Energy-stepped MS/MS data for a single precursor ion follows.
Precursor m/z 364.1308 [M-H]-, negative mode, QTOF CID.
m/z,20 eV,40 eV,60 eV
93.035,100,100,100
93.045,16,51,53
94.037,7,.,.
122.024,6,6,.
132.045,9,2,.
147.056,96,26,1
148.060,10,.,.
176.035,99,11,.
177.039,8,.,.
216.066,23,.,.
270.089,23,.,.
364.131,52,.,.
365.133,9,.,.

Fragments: 270.089 C14H12N3O3-, 216.066 C12H10NO3-, 176.035 C9H6NO3-, 147.056 C8H7N2O-, 93.045 C5H5N2-, 93.035 C6H5O-
Formula: C20H19N3O4
Smiles: O=C(CCNC(=O)c1occc1COc1ccccc1)Nc1ccccn1
